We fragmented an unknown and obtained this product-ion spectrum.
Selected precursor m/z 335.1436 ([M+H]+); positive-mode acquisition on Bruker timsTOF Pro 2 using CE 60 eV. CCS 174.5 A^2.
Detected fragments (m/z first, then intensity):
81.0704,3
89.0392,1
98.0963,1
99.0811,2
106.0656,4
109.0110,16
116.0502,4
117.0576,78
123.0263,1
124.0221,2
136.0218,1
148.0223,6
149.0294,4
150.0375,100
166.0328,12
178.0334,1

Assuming [M+H]+, what neutral mass results? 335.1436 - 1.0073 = 334.1363 Da.
Formula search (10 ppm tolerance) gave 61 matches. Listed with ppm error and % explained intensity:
C14H23FN2O4S +0.2 ppm, 95%
C10H22N8OS2 +1.6 ppm, 95%
C17H22N2O3S +3.6 ppm, 100%
Going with C17H22N2O3S here - most fragments fit it, +3.6 ppm off, RDBE 8.
MS2 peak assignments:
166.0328 C8H8NOS+, loss of C9H15NO2
150.0375 C8H8NS+, loss of C9H15NO3
149.0294 C8H7NS+, loss of C9H16NO3
148.0223 C8H6NS+, loss of C9H17NO3
117.0576 C8H7N+, loss of C9H16NO3S
109.0110 C6H5S+, loss of C11H18N2O3
106.0656 C7H8N+, loss of C10H15NO3S
For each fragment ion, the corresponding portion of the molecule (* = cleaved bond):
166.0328 *N1C(=O)CSc2ccccc21
109.0110 *Sc1ccccc1*
The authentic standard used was 3-(3-oxo-3,4-dihydro-2H-1,4-benzothiazin-4-yl)-N-[1-(oxolan-2-yl)ethyl]propanamide, C17H22N2O3S, SMILES CC(NC(=O)CCN1C(=O)CSc2ccccc21)C1CCCO1.
